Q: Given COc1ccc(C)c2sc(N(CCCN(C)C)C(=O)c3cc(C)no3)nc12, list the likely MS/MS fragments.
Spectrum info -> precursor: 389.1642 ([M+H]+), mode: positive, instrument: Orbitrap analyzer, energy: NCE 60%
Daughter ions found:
54.0335 260 C3H4N+
58.0648 556 C3H8N+
82.0283 999 C4H4NO+
84.0803 56 C5H10N+
86.0959 751 C5H12N+
110.0232 225 C5H4NO2+
149.0228 168
192.0341 26
205.0434 38 C10H9N2OS+
207.0586 160 C10H11N2OS+
219.0586 186 C11H11N2OS+
220.0664 227 C11H12N2OS+
221.0377 35 C10H9N2O2S+
233.0744 93 C12H13N2OS+
234.0822 56 C12H14N2OS+
235.0900 487 C12H15N2OS+
282.0767 30
329.0832 31 C16H15N3O3S+
